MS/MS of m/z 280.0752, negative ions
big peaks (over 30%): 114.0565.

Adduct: [M-H-H2O]-
Neutral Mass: 299.0940
Candidate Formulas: C10H19FNO6P (-1.2 ppm), C12H17N3O4S (-3.1 ppm), C13H13N7S (-7.6 ppm); 42 CHNOPSFCl formulas within 10 ppm
Formula: C12H17N3O4S
Smiles: CNS(=O)(=O)c1ccc(C(=O)NCCCC(N)=O)cc1
Instrument: Bruker timsTOF Pro 2
Collision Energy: 40 eV
Ccs: 166.8
